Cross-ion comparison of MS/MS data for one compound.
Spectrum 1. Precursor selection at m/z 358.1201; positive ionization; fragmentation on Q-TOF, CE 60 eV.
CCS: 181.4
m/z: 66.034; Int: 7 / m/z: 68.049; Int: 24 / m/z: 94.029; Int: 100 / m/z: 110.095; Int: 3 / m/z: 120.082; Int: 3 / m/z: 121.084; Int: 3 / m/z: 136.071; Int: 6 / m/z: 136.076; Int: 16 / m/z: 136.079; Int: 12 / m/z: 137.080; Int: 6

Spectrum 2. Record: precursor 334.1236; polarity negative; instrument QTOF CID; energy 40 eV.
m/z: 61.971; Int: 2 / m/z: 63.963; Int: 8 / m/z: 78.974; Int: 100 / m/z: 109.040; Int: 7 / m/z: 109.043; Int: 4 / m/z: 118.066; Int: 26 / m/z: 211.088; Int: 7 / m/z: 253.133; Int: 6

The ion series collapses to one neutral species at 335.1309 from 358.1201 as [M+Na]+, 335.1309 from 334.1236 as [M-H]-.
formula: C16H21N3O3S
fragments: from the [M-H]- precursor, 211.088 C13H11N2O-, 118.066 C8H8N-, 109.040 C5H5N2O-, 78.974 HNO2S-, 63.963 O2S-
name: 1-(propan-2-yl)-N-{[4-(sulfamoylmethyl)phenyl]methyl}-1H-pyrrole-2-carboxamide
smiles: c1cc(CNC(=O)c2cccn2C(C)C)ccc1CS(N)(=O)=O
